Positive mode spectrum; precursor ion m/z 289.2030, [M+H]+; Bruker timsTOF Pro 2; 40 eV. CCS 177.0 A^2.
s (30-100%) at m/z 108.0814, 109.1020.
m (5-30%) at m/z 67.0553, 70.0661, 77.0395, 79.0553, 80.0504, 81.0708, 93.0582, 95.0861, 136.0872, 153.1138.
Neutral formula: C16H24N4O
Proposed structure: O=C(CC1CC2CCC1C2)NCc1cn(C2CCC2)nn1
What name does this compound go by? 2-{bicyclo[2.2.1]heptan-2-yl}-N-[(1-cyclobutyl-1H-1,2,3-triazol-4-yl)methyl]acetamide
